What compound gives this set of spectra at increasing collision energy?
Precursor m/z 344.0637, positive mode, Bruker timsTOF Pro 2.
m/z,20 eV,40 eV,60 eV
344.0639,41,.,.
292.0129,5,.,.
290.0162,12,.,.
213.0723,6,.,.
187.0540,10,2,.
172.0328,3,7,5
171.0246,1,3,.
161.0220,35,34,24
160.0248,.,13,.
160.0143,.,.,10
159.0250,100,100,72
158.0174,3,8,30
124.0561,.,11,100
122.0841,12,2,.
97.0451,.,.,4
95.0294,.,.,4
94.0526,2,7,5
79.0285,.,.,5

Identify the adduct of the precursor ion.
[M+H]+
Identify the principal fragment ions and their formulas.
290.0162 C10H10ClFN3O2S+; 158.0174 C7H6ClFN+; 124.0561 C7H7FN+; 122.0841 C7H10N2+
Molecular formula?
C14H15ClFN3O2S
Assigned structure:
Cc1cc(F)cc(Cl)c1NS(=O)(=O)c1ccnn1C1CCC1
